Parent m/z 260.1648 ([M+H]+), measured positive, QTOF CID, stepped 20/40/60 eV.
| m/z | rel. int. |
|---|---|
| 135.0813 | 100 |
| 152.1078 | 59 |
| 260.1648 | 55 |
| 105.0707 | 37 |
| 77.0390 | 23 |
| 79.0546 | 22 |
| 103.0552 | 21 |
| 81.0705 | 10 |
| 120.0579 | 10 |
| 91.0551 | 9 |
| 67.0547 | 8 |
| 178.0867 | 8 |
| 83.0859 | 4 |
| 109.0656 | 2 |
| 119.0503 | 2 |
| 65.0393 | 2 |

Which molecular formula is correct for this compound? C16H21NO2
SMILES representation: c1(OC)cccc(CCNC(=O)CC2C=CCC2)c1
